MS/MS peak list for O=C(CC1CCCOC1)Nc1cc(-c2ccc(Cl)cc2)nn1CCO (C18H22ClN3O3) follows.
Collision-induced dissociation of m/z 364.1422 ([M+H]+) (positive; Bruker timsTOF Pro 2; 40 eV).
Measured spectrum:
#Product m/z|rel_int|label
81.0703|248|C6H9+
83.0494|98|C5H7O+
85.0286|94|C4H5O2+
109.0654|123|C7H9O+
171.1023|230|
194.0483|202|C9H9ClN3+
220.0643|178|C11H11ClN3+
238.0747|999|C11H13ClN3O+
Ion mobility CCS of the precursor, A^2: 182.8
